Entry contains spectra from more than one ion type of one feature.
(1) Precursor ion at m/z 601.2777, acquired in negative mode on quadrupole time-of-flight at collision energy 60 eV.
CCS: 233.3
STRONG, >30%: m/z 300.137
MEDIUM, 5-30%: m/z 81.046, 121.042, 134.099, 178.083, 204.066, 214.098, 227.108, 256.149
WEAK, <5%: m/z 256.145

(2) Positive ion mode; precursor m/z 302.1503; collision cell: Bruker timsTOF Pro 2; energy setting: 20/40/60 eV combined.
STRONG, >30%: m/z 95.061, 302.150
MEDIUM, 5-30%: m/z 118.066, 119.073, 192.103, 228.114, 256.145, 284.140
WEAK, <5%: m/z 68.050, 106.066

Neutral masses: 301.1425 from 601.2777 as [2M-H]-, 301.1430 from 302.1503 as [M+H]+.
FORMULA	C16H19N3O3
FRAGMENTS	from the [M+H]+ precursor, 256.145 C15H18N3O+; 228.114 C13H14N3O+; 192.103 C11H14NO2+; 119.073 C8H9N+; 95.061 C5H7N2+
SMILES	Cc1cnn(CC(=O)Nc2ccc(CC(C)C(=O)O)cc2)c1
NAME	2-methyl-3-{4-[2-(4-methyl-1H-pyrazol-1-yl)acetamido]phenyl}propanoic acid
